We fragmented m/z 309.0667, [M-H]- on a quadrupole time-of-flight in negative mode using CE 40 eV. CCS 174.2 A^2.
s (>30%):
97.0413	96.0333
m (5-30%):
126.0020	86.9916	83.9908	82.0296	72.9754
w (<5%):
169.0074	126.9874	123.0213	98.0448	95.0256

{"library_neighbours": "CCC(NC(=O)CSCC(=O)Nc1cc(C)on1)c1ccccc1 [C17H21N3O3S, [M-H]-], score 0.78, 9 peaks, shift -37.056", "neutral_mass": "310.0736", "candidate_formulas": "C12H14N4O4S (+1.3 ppm), C11H16ClF5O2 (-6.2 ppm), C12H17ClF2N2OS (+7.0 ppm); 68 CHNOPSFCl formulas within 10 ppm", "formula": "C12H14N4O4S", "smiles": "Cc1cc(NC(=O)CSCC(=O)Nc2cc(C)on2)no1"}
